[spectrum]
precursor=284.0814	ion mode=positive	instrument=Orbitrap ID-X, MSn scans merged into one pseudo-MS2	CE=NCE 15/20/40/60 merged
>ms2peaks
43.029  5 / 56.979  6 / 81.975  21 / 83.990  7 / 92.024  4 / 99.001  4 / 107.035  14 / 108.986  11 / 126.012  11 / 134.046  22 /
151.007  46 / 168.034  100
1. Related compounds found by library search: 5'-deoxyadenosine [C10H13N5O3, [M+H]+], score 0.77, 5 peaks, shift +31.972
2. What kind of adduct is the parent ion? [M+H]+
3. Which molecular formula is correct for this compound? C10H13N5O3S
4. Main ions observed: 168.034 C5H6N5S+; 151.007 C5H3N4S+; 134.046 C5H4N5+
5. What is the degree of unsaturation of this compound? 7
6. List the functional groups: alcohol; thiol; imidazole; pyrimidine
7. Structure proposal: Nc1nc(S)c2ncn(C3CC(O)C(CO)O3)c2n1
